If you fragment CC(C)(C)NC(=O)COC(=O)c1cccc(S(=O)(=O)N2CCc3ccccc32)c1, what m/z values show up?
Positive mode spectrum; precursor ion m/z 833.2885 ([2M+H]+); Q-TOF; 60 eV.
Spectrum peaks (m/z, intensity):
x=105.0338 y=3 <C7H5O+>
x=118.0652 y=13 <C8H8N+>
x=119.0730 y=100 <C8H9N+>
x=134.0600 y=4 <C8H8NO+>
x=168.9963 y=13 <C7H5O3S+>
x=222.0925 y=11
x=286.0532 y=81 <C15H12NO3S+>
